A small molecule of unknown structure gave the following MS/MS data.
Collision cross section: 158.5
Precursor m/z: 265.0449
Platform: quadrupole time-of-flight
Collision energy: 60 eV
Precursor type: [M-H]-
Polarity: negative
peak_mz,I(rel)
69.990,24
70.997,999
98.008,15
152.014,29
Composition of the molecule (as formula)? C12H11FN2O2S. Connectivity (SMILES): COc1cc(NC(=O)c2scnc2C)ccc1F.
